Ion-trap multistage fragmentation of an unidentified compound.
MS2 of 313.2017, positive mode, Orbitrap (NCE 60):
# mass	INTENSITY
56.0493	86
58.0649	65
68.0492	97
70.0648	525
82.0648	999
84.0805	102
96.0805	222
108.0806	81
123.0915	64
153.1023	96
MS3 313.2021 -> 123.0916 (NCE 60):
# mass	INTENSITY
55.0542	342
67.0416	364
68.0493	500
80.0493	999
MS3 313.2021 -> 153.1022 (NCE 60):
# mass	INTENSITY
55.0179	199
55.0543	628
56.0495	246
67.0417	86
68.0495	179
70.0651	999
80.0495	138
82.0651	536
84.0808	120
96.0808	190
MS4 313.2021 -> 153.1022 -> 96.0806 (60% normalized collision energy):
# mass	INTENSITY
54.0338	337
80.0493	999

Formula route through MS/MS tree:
C18H25N4O+ -(C11H14N2O)-> C7H11N2+
C18H25N4O+ -(C10H12N2)-> C8H13N2O+ -(C2H3NO)-> C6H10N+
In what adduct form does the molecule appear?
[M+H]+
Formula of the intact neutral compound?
C18H24N4O
Which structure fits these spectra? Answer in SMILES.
CC(C)c1nc2ccccc2n1C1CN(C2CCCNC2=O)C1
